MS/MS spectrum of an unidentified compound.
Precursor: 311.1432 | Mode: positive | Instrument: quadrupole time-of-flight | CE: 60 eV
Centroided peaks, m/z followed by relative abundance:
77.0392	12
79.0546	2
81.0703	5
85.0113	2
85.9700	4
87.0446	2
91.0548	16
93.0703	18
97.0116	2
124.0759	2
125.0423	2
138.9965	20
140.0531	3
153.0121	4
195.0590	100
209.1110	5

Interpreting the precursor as [M+H]+ gives M = 311.1432 - 1.0073, i.e. 310.1359 Da.
How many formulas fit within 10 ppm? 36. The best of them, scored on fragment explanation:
C15H22N2O3S +2.6 ppm, 100%
C11H21F2N4O2P -3.5 ppm, 97%
C13H19FN6S -5.4 ppm, 95%
C17H23ClO3 +7.6 ppm, 93%
Equal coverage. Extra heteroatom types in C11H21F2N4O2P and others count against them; C15H22N2O3S stands (+2.6 ppm, RDBE 6).
Product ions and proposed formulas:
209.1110 C11H17N2S+, loss of C4H6O3
195.0590 C9H11N2OS+, loss of C6H12O2
138.9965 C5H3N2OS+, loss of C10H20O2
81.0703 C6H9+, loss of C9H14N2O3S
77.0392 C6H5+, loss of C9H18N2O3S
Fragmentation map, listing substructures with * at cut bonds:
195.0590 *C(=O)Nc1nc2c(s1)CCCCC2
In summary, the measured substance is C(C)(C)(C(=O)Nc1nc2c(s1)CCCCC2)C(=O)OCC, of composition C15H22N2O3S.
